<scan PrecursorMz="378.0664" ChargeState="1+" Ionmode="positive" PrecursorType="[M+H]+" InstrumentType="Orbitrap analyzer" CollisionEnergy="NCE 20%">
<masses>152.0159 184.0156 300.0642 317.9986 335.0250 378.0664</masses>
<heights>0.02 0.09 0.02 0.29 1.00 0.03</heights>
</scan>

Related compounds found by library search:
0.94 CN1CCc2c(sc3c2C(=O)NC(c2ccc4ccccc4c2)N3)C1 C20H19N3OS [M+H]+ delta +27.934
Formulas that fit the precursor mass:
C11H17ClN7O2PS (+0.2 ppm), C17H16ClN3O3S (-2.6 ppm), C14H17Cl2F4NO2 (+5.0 ppm); 76 CHNOPSFCl formulas within 5 ppm
Formula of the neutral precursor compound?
C17H16ClN3O3S
What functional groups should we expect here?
lactam, tertiary amine, benzene ring, thiophene, aryl chloride
Proposed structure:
C1(c2cc3c(cc2Cl)OCO3)NC(=O)c2c(sc3c2CCN(C)C3)N1
